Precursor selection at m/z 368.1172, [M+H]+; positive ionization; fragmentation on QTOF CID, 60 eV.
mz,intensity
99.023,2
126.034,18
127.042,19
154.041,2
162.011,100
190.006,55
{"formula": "C20H18ClN3O2", "smiles": "O=C(c1ccc(Cl)c2cccnc12)N1CCN(c2ccccc2O)CC1"}
